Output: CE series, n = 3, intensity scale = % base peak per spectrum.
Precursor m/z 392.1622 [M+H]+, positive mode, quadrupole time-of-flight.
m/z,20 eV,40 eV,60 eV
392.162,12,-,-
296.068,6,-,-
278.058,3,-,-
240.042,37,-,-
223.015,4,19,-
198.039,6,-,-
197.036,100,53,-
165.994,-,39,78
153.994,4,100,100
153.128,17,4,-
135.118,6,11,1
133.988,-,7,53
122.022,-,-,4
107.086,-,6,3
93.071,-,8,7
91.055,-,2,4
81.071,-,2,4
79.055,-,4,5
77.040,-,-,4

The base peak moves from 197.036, C6H8F3N2S+, at the lowest energy to 153.994, C4H3F3NS+, at the highest.
Annotated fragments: 240.042 C7H9F3N3OS+, 223.015 C7H6F3N2OS+, 197.036 C6H8F3N2S+, 165.994 C5H3F3NS+, 153.994 C4H3F3NS+, 153.128 C10H17O+
Give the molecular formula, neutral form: C17H24F3N3O2S
Structure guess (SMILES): CN(Cc1nc(C(F)(F)F)cs1)C(=O)NC1CCOC2(CCCCC2)C1
